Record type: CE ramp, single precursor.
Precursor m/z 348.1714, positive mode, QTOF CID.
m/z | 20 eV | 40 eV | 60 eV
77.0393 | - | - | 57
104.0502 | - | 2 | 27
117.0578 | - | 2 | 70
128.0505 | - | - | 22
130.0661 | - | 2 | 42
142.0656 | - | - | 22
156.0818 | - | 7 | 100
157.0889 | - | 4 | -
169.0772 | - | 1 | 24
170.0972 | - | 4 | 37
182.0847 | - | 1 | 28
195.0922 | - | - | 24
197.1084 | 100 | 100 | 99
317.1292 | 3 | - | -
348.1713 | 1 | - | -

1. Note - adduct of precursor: [M+H]+
2. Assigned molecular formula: C21H21N3O2
3. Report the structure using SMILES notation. c12c(c(COc3ccccc3C(=O)NC)nn1-c1ccccc1)CCC2
